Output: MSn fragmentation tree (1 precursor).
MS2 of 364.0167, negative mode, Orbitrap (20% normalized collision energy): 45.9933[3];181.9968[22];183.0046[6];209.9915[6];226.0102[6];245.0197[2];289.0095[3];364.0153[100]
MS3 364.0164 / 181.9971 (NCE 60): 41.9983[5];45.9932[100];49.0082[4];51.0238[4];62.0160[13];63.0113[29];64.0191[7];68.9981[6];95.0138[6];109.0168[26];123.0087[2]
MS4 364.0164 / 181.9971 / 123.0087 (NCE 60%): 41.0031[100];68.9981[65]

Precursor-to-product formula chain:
C12H6N5O9-, minus C6H4N3O4 gives C6H2N2O5-
{"adduct": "[M-H]-", "formula": "C12H7N5O9", "class": "Phenols / Nitrophenols", "smiles": "O=C(NN=Cc1ccc([N+](=O)[O-])o1)c1cc([N+](=O)[O-])cc([N+](=O)[O-])c1O", "name": "Nifursol"}
